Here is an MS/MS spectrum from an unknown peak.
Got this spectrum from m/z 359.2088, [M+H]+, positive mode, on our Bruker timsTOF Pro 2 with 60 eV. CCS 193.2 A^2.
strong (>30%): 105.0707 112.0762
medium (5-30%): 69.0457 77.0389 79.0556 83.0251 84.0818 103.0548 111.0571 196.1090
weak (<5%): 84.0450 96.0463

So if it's [M+H]+, the molecule itself is 359.2088 - 1.0073 = 358.2015 Da.
Filtering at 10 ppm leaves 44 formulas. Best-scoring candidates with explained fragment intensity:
C16H27FN4O4 -0.3 ppm, 100%
C12H26N10OS +1.0 ppm, 100%
C17H31N2O4P -1.7 ppm, 100%
C19H26N4O3 +2.9 ppm, 100%
Candidate C19H26N4O3 preferred (+2.9 ppm, RDBE 9); candidates such as C16H27FN4O4 achieve the same coverage only with more heteroatom kinds.
Assigned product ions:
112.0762 C6H10NO+, loss of C13H17N3O2
105.0707 C8H9+, loss of C11H18N4O3
103.0548 C8H7+, loss of C11H20N4O3
84.0818 C5H10N+, loss of C14H17N3O3
83.0251 C3H3N2O+, loss of C16H24N2O2
79.0556 C6H7+, loss of C13H20N4O3
77.0389 C6H5+, loss of C13H22N4O3; phenyl
The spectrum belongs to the C19H26N4O3 compound Cc1noc(C2CN(CC(=O)N(C)Cc3ccccc3C)CC(C)O2)n1.
The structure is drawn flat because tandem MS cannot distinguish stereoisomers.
